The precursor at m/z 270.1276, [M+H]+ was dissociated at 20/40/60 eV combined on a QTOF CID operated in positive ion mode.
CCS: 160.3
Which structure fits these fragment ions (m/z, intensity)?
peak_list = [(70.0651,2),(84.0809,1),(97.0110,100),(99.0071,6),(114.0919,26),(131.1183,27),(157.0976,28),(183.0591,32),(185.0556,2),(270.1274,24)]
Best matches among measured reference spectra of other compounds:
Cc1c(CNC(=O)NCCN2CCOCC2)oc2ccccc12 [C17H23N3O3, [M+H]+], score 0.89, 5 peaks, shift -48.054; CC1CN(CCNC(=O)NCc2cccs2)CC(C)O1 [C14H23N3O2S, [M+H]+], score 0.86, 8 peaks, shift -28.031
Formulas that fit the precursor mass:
C12H19N3O2S (+2.0 ppm), C11H24ClNO2S (-4.8 ppm), C8H19N3O7 (-7.3 ppm), C14H20ClNO2 (+7.7 ppm), C14H17F2NO2 (-9.0 ppm); 18 CHNOPSFCl formulas within 10 ppm
Which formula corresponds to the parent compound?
C12H19N3O2S
Putative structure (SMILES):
O=C(NCCN1CCOCC1)NCc1cccs1
